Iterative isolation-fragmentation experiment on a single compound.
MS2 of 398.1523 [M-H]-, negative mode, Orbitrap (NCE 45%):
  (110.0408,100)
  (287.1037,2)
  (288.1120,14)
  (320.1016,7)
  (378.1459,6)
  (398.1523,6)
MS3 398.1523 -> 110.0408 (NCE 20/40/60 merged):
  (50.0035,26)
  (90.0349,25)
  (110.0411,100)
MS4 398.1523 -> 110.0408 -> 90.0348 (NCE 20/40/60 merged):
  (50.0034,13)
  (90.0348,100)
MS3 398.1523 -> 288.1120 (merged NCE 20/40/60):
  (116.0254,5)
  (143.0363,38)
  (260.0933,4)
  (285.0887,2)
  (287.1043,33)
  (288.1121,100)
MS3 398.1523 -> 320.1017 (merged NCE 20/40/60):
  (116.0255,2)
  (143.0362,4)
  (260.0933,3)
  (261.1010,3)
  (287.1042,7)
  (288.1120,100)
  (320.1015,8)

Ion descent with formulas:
C22H17FN7- -(C16H12N6)-> C6H5FN- -(FH)-> C6H4N-
C22H17FN7- -(C6H5FN)-> C16H12N6-
formula	C22H18FN7
name	vactosertib
smiles	Cc1cccc(-c2[nH]c(CNc3ccccc3F)nc2-c2ccc3ncnn3c2)n1
